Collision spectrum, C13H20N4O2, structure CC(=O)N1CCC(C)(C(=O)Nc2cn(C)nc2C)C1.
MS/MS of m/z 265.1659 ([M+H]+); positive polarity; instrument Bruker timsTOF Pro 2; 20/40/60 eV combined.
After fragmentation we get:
82.0668 [0.04], 84.0819 [1.00], 112.0878 [0.03], 126.0922 [0.26], 138.0672 [0.02], 205.1454 [0.02], 223.1563 [0.05], 247.1563 [0.12], 265.1663 [0.73]
CCS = 162.2
